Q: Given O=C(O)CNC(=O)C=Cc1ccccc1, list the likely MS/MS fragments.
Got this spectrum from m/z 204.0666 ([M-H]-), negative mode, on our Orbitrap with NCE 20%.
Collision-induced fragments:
strong (>30%): 130.066 [C9H8N-] 160.077 [C10H10NO-]
medium (5-30%): 41.998 [CNO-] 82.029 [C4H4NO-] 117.071 132.082 [C9H10N-] 204.066 [C11H10NO3-]
